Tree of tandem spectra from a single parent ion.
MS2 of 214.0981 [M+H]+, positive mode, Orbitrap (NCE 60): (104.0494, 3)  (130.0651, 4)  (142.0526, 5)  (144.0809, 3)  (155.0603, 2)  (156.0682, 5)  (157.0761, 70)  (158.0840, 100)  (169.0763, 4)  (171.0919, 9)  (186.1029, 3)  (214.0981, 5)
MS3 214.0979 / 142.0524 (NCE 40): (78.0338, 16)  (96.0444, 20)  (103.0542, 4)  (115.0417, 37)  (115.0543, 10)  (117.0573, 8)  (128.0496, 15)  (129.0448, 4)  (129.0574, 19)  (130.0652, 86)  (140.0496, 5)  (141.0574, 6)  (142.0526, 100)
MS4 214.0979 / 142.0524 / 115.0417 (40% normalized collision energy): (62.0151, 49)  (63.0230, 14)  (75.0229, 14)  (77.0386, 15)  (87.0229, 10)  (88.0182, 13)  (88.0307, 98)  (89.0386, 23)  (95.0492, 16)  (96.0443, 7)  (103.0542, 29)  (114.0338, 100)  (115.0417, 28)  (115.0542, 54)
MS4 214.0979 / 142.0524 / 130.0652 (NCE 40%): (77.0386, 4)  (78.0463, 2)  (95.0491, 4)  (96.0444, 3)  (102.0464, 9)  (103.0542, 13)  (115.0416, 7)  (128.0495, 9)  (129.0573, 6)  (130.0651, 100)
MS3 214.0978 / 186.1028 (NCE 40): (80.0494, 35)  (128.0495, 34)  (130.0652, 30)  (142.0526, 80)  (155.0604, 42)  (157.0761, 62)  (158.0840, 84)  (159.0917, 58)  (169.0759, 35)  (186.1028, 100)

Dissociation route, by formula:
C12H12N3O+, minus C3H6NO gives C9H6N2+, minus CHN gives C8H5N+
C12H12N3O+, minus CO gives C11H12N3+
Formula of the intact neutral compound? C12H11N3O. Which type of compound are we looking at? Pyrrolopyridines. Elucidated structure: O=C1NCCc2[nH]c(-c3ccncc3)cc21.
